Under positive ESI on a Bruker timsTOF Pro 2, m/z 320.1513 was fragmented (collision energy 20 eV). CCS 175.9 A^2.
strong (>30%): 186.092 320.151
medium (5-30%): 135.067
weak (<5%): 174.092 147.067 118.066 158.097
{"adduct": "[M+H]+", "neutral_mass": "319.1433", "formula": "C18H17N5O", "smiles": "Cc1ccc(-c2nc(CCNc3ncnc4[nH]ccc34)co2)cc1", "name": "N-{2-[2-(4-methylphenyl)-1,3-oxazol-4-yl]ethyl}-7H-pyrrolo[2,3-d]pyrimidin-4-amine"}
